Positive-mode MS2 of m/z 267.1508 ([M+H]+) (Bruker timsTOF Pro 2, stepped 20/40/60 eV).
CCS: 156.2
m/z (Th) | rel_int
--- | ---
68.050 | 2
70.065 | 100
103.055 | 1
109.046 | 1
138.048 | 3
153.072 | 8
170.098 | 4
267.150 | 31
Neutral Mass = 266.1431
Formula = C14H19FN2O2
Fragments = 170.098 C9H13FNO+; 153.072 C9H10FO+; 70.065 C4H8N+
Diagnostic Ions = 70.065 = pyrrolinium (proline/pyrrolidine immonium)
Groups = amide, methoxy, secondary amine, benzene ring, pyrrolidine, aryl fluoride
Smiles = COc1cc(CCNC(=O)C2CCCN2)ccc1F
